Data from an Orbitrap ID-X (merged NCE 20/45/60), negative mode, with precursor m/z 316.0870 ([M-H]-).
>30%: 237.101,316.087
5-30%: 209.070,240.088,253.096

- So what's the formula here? C14H15N5O2S
- SMILES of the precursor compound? n1cnc2c(ncn2CC)c1Nc1ccc(S(C)(=O)=O)cc1
